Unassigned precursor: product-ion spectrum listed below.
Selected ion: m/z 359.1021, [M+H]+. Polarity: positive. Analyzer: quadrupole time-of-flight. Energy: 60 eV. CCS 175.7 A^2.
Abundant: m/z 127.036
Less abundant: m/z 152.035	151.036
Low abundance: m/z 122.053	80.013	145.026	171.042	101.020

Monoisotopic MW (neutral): 358.0941. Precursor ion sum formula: C16H15F4N2O3+. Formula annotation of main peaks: 152.035 C7H6NO3+, 151.036 C9H5F2+. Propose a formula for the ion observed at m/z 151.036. C9H5F2+. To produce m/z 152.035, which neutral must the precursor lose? C9H9F4N. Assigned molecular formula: C16H14F4N2O3. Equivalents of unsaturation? 9. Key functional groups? amide; benzene ring; trifluoromethyl; aryl fluoride. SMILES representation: c12c(C(=O)NC(CC(F)(F)F)c3ccc(F)cc3)noc1CCOC2. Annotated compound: N-[3,3,3-trifluoro-1-(4-fluorophenyl)propyl]-4H,6H,7H-pyrano[3,4-d][1,2]oxazole-3-carboxamide.
